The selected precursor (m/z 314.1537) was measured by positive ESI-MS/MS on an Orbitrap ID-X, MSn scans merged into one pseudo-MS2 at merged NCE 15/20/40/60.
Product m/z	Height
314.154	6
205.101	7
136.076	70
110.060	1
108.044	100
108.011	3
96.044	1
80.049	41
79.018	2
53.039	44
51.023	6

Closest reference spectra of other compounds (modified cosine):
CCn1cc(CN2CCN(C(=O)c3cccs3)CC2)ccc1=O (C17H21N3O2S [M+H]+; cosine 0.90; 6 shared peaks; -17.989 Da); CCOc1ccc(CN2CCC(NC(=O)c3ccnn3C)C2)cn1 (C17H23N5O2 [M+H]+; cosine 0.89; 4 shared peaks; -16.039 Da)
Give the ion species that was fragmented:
[M+H]+
Monoisotopic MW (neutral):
313.1460
Candidate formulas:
C12H17F2N7O (+0.5 ppm), C14H23N3O3S (+1.3 ppm), C12H28NO4PS (-4.0 ppm), C15H16FN7 (+4.2 ppm); 19 CHNOPSFCl formulas within 5 ppm
What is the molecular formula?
C14H23N3O3S
Determine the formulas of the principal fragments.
136.076 C8H10NO+; 108.044 C6H6NO+; 80.049 C5H6N+; 53.039 C4H5+; 51.023 C4H3+
What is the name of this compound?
1-(ETHANESULFONYL)-4-[(6-ETHOXYPYRIDIN-3-YL)METHYL]PIPERAZINE
Please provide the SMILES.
CCOc1ccc(CN2CCN(S(=O)(=O)CC)CC2)cn1
